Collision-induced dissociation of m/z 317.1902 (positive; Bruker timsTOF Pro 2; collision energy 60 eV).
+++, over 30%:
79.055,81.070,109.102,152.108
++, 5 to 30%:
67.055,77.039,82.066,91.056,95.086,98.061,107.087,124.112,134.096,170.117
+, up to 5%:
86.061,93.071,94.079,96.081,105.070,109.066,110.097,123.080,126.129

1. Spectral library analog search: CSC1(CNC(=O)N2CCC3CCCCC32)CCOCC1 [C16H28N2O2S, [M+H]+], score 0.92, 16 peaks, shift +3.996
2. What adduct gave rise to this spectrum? [M+H]+
3. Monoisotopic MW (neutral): 316.1821
4. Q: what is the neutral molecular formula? C15H28N2O3S
5. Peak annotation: 152.108 C9H14NO+, 124.112 C8H14N+, 109.102 C8H13+, 107.087 C8H11+, 95.086 C7H11+, 81.070 C6H9+, 79.055 C6H7+, 67.055 C5H7+
6. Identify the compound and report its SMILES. CC(C)(C)S(=O)(=O)CCNC(=O)N1CCC2CCCCC21
